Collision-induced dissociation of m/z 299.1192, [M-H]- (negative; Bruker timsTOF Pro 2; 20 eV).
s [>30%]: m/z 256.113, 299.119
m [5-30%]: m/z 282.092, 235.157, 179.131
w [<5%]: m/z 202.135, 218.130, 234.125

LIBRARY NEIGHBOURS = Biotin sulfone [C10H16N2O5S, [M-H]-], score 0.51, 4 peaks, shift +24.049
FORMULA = C12H20N4O3S
NEUTRAL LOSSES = H3N (ammonia) to 282.092, CHNO (isocyanic acid) to 256.113
SMILES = CC(C(N)=O)S(=O)(=O)c1nc(CCC2CCCC2)n[nH]1
NAME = 2-{[3-(2-cyclopentylethyl)-1H-1,2,4-triazol-5-yl]sulfonyl}propanamide
